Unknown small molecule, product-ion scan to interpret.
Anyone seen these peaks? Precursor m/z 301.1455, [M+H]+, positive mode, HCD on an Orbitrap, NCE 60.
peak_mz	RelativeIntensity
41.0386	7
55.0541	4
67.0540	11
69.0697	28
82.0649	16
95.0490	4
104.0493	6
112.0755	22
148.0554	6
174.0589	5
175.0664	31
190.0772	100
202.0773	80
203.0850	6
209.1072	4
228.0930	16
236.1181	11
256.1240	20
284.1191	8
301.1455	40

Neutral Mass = 300.1386
Precursor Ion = C16H18FN4O+
Neutral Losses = CH3NO (formamide (or NH3 + CO)) to 256.1240
Formula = C16H17FN4O
Groups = amide, secondary amine, benzene ring, piperidine, pyrimidine, aryl fluoride
Smiles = c1cccc(-c2ncnc(NC(=O)C3CCNCC3)c2F)c1
Name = N-(5-Fluoro-6-phenylpyrimidin-4-yl)piperidine-4-carboxamide
